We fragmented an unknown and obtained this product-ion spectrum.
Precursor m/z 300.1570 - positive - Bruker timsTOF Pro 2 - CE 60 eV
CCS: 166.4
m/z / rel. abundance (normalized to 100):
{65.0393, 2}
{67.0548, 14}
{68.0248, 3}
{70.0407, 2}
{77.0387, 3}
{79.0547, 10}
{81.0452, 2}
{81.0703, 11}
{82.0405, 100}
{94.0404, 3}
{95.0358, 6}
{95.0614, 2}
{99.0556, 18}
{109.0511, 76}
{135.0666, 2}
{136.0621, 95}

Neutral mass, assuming [M+H]+: 300.1570 - 1.0073 = 299.1497 Da.
Considering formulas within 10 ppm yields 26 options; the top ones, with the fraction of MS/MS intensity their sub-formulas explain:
C14H17N7O +0.9 ppm, 100%
C11H18FN7O2 -2.9 ppm, 100%
C12H22N5O2P -4.6 ppm, 100%
C13H22ClN5O -5.2 ppm, 100%
C13H21N3O5 +5.4 ppm, 100%
The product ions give C14H17N7O and C13H21N3O5 the same support; formula: C14H17N7O (+0.9 ppm, RDBE 10).
Product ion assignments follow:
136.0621 C5H6N5+, loss of C9H12N2O
99.0556 C4H7N2O+, loss of C10H11N5
81.0703 C6H9+, loss of C8H9N7O
79.0547 C6H7+, loss of C8H11N7O
77.0387 C6H5+, loss of C8H13N7O
67.0548 C5H7+, loss of C9H11N7O
Answer: C14H17N7O, Cc1nnc(CC2CCC(Nc3nccn4cnnc34)C2)o1
